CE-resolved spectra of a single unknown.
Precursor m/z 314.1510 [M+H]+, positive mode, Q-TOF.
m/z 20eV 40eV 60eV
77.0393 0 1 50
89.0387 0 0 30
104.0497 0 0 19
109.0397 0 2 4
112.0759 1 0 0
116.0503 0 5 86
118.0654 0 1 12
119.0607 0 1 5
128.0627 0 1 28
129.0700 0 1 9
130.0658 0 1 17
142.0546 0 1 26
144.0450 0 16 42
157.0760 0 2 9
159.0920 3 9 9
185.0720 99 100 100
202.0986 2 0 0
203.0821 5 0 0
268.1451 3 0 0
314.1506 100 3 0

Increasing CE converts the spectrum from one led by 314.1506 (C17H20N3O3+) to one led by 185.0720 (C11H9N2O+).
1. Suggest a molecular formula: C17H19N3O3
2. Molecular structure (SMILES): Cc1nn(-c2ccccc2)cc1C(=O)NC1CCC(C(=O)O)C1
